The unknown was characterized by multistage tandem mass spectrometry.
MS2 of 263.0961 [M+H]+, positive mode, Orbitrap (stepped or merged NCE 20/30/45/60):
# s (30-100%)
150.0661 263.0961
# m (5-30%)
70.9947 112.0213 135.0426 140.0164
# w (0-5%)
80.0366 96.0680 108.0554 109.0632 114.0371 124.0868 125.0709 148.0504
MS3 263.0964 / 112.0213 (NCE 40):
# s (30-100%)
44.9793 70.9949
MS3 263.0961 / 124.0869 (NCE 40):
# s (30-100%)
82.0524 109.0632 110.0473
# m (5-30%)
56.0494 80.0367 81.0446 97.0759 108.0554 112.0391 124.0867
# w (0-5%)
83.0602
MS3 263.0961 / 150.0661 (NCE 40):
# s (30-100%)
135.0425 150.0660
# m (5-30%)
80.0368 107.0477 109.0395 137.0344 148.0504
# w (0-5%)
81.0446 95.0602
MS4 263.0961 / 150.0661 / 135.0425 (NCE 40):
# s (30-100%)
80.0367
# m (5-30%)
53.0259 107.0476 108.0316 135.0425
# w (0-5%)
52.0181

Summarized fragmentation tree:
C12H15N4OS+, minus C7H9N3O gives C5H6NS+
C12H15N4OS+, minus C6H5NOS gives C6H10N3+
C12H15N4OS+, minus C5H7NS gives C7H8N3O+, minus CH3 gives C6H5N3O+
- MolecularFormula: C12H14N4OS
- Compound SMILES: CNc1ccc(NC(=O)c2sc(C)nc2C)cn1
